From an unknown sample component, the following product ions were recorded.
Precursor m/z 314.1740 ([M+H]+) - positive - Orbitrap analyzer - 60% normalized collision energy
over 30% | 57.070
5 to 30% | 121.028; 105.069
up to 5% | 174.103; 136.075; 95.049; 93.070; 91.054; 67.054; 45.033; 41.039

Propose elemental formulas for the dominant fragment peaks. 121.028 C7H5O2+; 105.069 C8H9+; 91.054 C7H7+; 57.070 C4H9+; 45.033 C2H5O+
What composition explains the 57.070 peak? C4H9+
Which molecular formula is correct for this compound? C19H23NO3
Unsaturation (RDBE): 9
Substructures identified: amide, benzene ring
Proposed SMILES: CC(C)(C)C(=O)Nc1ccccc1OCCOc1ccccc1
